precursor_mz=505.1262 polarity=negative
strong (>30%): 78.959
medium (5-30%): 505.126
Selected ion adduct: [M-H]-. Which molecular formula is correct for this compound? C24H27O10P. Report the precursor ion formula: C24H26O10P-. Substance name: Stafia-1. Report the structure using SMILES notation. COc1cc(-c2cc(OP(=O)(O)O)cc(-c3cc(OC)c(OC)c(OC)c3)c2)cc(OC)c1OC. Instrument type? Orbitrap ID-X. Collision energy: 20% (normalized).
